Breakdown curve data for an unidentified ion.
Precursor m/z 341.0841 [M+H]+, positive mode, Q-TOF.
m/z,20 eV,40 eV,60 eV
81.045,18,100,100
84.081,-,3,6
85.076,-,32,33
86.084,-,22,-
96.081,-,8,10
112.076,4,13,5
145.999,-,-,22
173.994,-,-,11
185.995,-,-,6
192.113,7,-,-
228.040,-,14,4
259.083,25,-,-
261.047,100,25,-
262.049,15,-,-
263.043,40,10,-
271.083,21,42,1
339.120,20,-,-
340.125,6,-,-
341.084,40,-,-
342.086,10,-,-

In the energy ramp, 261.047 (C10H14ClN2O2S+) starts as the base peak and 81.045 (C4H5N2+) ends as it.
- Annotated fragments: 261.047 C10H14ClN2O2S+, 86.084 C4H10N2+, 85.076 C4H9N2+, 81.045 C4H5N2+
- Which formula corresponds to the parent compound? C14H17ClN4O2S
- Tentative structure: O=S(=O)(c1cccc(Cl)c1)N1CCN(Cc2cnc[nH]2)CC1
- Putative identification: 1-(3-chlorobenzenesulfonyl)-4-[(1H-imidazol-5-yl)methyl]piperazine
